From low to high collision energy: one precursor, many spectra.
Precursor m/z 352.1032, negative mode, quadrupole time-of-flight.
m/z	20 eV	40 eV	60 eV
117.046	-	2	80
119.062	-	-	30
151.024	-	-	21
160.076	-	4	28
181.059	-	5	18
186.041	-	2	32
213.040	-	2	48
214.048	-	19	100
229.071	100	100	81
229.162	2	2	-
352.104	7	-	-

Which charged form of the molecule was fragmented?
[M-H]-
Predicted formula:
C15H14F3N5O2
What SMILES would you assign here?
Cc1nc2nc(C(F)(F)F)nn2c(C)c1CC(=O)NCc1ccco1
So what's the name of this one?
2-[5,7-dimethyl-2-(trifluoromethyl)-[1,2,4]triazolo[1,5-a]pyrimidin-6-yl]-N-[(furan-2-yl)methyl]acetamide
